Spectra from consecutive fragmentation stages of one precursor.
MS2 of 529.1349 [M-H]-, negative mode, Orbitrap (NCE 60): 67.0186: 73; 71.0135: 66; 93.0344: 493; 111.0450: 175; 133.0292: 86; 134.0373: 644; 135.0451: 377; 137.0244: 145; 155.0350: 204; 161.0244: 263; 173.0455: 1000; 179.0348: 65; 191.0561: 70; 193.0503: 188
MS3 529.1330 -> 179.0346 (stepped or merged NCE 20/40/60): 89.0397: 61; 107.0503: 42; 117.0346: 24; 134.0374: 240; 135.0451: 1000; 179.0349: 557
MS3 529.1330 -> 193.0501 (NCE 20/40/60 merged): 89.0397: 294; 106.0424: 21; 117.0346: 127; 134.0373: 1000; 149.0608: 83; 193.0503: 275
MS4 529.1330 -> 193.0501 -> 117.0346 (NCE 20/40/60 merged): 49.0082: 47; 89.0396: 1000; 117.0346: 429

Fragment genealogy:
C26H25O12- -(C17H18O8)-> C9H7O4-
C26H25O12- -(C16H16O8)-> C10H9O4- -(C2H4O3)-> C8H5O-
Best-fit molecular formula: C26H26O12. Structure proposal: COc1ccc(C=CC(=O)OC2C(O)CC(O)(C(=O)O)CC2OC(=O)C=Cc2ccc(O)c(O)c2)cc1O.
